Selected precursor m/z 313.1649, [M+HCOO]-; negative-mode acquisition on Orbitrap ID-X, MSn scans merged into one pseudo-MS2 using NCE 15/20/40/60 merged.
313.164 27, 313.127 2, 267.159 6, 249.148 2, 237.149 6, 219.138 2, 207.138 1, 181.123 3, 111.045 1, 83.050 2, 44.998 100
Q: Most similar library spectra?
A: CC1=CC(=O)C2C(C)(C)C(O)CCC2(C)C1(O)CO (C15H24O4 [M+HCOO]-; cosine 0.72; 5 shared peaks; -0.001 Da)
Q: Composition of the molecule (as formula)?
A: C15H24O4
Q: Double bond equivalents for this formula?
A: 4
Q: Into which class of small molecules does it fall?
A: Lipids and lipid-like molecules > Prenol lipids
Q: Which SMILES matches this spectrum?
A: CC1(C)CC2C(C1)C1(C)CC13C(O)OCC3(O)C2O
